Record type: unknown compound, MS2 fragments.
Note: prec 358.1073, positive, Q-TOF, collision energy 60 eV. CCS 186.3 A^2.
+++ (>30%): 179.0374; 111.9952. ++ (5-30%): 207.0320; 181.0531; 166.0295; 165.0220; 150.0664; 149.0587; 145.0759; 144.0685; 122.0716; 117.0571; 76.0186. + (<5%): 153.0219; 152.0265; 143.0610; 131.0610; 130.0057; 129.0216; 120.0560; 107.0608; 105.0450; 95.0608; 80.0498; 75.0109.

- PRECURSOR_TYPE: [M+H]+
- Neutral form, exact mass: 357.0993
- What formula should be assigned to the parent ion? C17H17ClN5O2+
- Product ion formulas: 207.0320 C10H8ClN2O+, 181.0531 C9H10ClN2+, 179.0374 C9H8ClN2+, 150.0664 C7H8N3O+, 144.0685 C9H8N2+
- Label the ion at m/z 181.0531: C9H10ClN2+
- Determine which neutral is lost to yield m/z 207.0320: C7H9N3O
- Composition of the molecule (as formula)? C17H16ClN5O2
- Note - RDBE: 12
- Groups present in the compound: amide, pyridine, imidazole, aryl chloride
- Annotation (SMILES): CCc1nc2ccc(Cl)cn2c1C(=O)N1CCc2n[nH]c(=O)cc2C1
